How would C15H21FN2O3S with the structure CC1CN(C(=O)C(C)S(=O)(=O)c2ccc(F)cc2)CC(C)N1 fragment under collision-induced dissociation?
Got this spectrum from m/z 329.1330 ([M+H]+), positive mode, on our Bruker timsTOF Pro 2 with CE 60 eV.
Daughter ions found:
+++ [above 30% of base peak]	95.030 [C6H4F+] / 112.076 [C6H10NO+]
++ [5-30%]	75.023 [C6H3+] / 82.066 [C5H8N+] / 84.081 [C5H10N+] / 98.060 [C5H8NO+] / 98.097 [C6H12N+] / 99.092 [C5H11N2+] / 103.055 / 123.031 / 142.997 [C6H4FOS+]
+ [below 5%]	70.066 [C4H8N+] / 71.073 [C4H9N+] / 74.016 / 96.081 [C6H10N+] / 113.108 [C6H13N2+] / 115.002 [C5H4FS+] / 115.123 [C6H15N2+] / 123.061 / 126.092 [C7H12NO+]
